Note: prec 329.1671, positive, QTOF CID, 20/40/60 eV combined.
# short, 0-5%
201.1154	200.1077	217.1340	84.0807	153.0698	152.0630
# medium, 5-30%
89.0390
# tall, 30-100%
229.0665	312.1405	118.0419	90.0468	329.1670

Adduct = [M+H]+
Fragments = 312.1405 C19H19FNO2+, 229.0665 C14H10FO2+, 90.0468 C7H6+, 89.0390 C7H5+
Formula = C19H21FN2O2
Groups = amide, primary amine, benzene ring, piperidine, aryl fluoride
Smiles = NC1CCCN(C(=O)c2cccc(COc3cccc(F)c3)c2)C1
